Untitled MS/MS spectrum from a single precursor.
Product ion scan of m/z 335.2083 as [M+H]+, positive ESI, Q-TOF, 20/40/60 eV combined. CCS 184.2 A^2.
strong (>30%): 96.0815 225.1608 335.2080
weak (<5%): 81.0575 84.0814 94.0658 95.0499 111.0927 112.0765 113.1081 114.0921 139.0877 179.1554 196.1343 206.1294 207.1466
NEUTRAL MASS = 334.2005
PRECURSOR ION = C17H27N4O3+
FRAGMENTS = 225.1608 C12H21N2O2+; 139.0877 C7H11N2O+; 96.0815 C6H10N+; 84.0814 C5H10N+
DIAGNOSTIC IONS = 84.0814 = tetrahydropyridinium (piperidine type)
FORMULA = C17H26N4O3
RDBE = 7
GROUPS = amide, alcohol, tertiary amine, piperidine
SMILES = O=C(NC1CCCN(Cc2noc(C3CC3)n2)C1)C1(O)CCCC1
